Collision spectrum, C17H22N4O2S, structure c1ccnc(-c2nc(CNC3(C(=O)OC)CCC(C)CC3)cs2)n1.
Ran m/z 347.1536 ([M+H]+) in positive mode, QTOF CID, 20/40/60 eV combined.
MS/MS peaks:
70.9958 (4), 106.0406 (5), 176.0287 (84, C8H6N3S+), 287.1342 (100, C15H19N4S+), 347.1547 (16, C17H23N4O2S+)
